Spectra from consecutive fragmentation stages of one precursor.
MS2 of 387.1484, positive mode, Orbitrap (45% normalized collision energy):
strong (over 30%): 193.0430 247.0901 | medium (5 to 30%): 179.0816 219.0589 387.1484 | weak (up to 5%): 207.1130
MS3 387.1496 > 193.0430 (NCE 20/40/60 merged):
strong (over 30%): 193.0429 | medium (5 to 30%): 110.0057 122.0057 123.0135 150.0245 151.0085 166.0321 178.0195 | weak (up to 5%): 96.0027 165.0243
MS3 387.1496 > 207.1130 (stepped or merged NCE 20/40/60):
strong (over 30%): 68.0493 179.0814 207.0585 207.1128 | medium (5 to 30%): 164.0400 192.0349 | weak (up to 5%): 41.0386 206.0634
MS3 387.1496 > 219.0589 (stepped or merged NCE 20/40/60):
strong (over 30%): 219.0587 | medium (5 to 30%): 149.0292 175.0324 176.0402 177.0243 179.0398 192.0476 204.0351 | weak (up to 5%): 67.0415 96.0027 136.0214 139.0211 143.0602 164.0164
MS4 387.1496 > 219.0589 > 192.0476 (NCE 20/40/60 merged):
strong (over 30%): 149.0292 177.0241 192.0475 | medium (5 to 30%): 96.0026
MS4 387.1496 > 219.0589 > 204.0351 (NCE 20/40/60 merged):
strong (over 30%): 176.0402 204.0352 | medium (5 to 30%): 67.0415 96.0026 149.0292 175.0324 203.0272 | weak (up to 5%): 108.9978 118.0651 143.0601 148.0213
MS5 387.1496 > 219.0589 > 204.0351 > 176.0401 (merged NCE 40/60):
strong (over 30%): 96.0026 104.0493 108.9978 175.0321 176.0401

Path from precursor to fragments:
C19H23N4O3S+ -(C10H14N2O2)-> C9H9N2OS+
C19H23N4O3S+ -(C8H8N2OS)-> C11H15N2O2+
C19H23N4O3S+ -(C8H12N2O2)-> C11H11N2OS+ -(CHN)-> C10H10NOS+
C19H23N4O3S+ -(C8H12N2O2)-> C11H11N2OS+ -(CH3)-> C10H8N2OS+ -(CO)-> C9H8N2S+
Adduct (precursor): [M+H]+
Which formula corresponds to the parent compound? C19H22N4O3S
Deduced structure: COc1ccc2sc(N3CCC(N4CC(=O)N(C5CC5)C4=O)CC3)nc2c1
